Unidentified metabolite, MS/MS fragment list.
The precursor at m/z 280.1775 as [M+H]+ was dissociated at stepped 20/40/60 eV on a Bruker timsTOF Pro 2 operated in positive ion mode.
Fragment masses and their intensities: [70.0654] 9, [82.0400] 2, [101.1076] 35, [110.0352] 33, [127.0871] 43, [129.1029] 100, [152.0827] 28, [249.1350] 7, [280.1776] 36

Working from [M+H]+: M = 280.1775 - 1.0073 = 279.1702 Da.
Formula: C13H21N5O2, +2.5 ppm, RDBE 6 (one of 8 candidates at 10 ppm).
Assigned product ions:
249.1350 C12H17N4O2+, loss of methylamine (CH5N)
152.0827 C7H10N3O+, loss of C6H12N2O
129.1029 C6H13N2O+, loss of C7H9N3O
127.0871 C6H11N2O+, loss of C7H11N3O
110.0352 C4H4N3O+, loss of C9H18N2O
101.1076 C5H13N2+, loss of C8H9N3O2
70.0654 C4H8N+, loss of C9H14N4O2
Which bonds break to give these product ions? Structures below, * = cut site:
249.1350 *CCCN(CC(*)=O)C(=O)Nc1cnn(CCC)c1
152.0827 *C(=O)Nc1cnn(CCC)c1
129.1029 *N1CCCN(C)C(=O)C1
127.0871 *N1CCCN(C)C(=O)C1
In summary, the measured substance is CCCn1cc(NC(=O)N2CCCN(C)C(=O)C2)cn1, of composition C13H21N5O2.
